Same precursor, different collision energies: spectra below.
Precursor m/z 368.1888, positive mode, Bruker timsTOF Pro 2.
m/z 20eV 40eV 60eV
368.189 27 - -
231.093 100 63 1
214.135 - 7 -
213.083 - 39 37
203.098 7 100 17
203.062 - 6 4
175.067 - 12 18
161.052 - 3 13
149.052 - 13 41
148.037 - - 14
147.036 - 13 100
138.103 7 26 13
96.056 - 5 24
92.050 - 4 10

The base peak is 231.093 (C13H12FN2O+) when the collision energy is low and 147.036 (C8H4FN2+) when it is high.
- Selected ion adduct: [M+H]+
- What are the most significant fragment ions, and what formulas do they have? 231.093 C13H12FN2O+; 213.083 C13H10FN2+; 203.098 C12H12FN2+; 175.067 C10H8FN2+; 161.052 C9H6FN2+; 149.052 C8H6FN2+; 147.036 C8H4FN2+
- What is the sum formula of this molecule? C20H22FN5O
- Best-matching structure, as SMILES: CC1CC1c1cc(NC(=O)C2CCN(c3ccc(C#N)cc3F)CC2)[nH]n1
